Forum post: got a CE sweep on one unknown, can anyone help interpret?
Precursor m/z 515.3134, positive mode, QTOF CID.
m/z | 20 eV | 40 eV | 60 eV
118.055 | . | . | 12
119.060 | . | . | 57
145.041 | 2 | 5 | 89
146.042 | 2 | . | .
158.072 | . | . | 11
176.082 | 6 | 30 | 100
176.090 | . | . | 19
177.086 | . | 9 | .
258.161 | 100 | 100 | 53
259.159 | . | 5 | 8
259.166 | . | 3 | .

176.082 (C9H10N3O+) becomes the base peak at high energy, while 258.161 (C15H20N3O+) holds that role at low energy.
Question: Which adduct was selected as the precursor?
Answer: [2M+H]+
Question: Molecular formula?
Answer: C15H19N3O
Question: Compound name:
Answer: N-methyl-N-[1-(1-methylcyclopropyl)ethyl]-1H-1,3-benzodiazole-5-carboxamide
Question: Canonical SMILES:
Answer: CC(N(C)C(=O)c1ccc2[nH]cnc2c1)C1(C)CC1
